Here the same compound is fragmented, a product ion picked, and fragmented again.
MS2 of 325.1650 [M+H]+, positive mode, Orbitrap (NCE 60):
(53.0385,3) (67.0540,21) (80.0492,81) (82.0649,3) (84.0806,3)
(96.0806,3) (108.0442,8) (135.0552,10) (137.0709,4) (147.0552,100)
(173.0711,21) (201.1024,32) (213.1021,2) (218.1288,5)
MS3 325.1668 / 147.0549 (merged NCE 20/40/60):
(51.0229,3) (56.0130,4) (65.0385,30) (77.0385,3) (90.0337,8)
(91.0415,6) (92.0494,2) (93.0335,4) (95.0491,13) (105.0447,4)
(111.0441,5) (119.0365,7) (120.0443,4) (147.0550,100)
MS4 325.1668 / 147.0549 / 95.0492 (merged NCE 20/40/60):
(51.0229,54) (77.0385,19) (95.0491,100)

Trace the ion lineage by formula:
C18H21N4O2+, minus C10H14N2O gives C8H7N2O+, minus C2N2 gives C6H7O+
Formula	C18H20N4O2
Smiles	O=C(Cn1cccc1)NCC1CCCN1c1nc2ccccc2o1
